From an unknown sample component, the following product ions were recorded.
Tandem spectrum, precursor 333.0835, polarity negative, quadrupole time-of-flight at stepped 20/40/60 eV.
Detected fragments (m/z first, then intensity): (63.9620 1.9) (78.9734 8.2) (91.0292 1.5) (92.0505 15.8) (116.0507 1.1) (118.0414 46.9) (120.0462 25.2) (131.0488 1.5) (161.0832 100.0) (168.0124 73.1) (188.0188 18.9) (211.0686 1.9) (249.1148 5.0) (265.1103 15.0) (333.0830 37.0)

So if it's [M-H]-, the molecule itself is 333.0835 + 1.0073 = 334.0908 Da.
Searched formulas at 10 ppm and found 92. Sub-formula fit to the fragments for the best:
C16H19N2O2PS +0.9 ppm, 100%
C12H16F2N4O3S -1.0 ppm, 100%
C15H15FN4O2S +2.4 ppm, 100%
C13H20FN2O3PS -2.5 ppm, 100%
While C15H15FN4O2S and C16H19N2O2PS explain an equal share of the peaks, the assignment goes to C15H15FN4O2S (+2.4 ppm, RDBE 10).
Assign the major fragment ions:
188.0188 C7H7FNO2S-, loss of C8H7N3
168.0124 C7H6NO2S-, loss of C8H8FN3
161.0832 C8H9N4-, loss of C7H5FO2S
118.0414 C6H4N3-, loss of C9H10FNO2S
92.0505 C6H6N-, loss of C9H8FN3O2S
Structural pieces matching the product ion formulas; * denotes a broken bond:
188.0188 *NS(=O)(=O)Cc1ccccc1F
168.0124 *NS(=O)(=O)Cc1ccccc1*
161.0832 *NCCNc1ncccc1C#N
118.0414 *Nc1ncccc1C#N
Note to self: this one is N#Cc1cccnc1NCCNS(=O)(=O)Cc1ccccc1F, C15H15FN4O2S.
